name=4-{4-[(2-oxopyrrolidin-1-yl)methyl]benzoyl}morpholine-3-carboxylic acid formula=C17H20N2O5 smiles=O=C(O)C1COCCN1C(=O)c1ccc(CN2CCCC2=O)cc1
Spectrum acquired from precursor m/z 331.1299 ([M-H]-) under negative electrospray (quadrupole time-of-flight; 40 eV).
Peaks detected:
(84.046, 10) = C4H6NO-,(174.093, 100) = C11H12NO-,(218.083, 20) = C12H12NO3-
CCS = 183.5
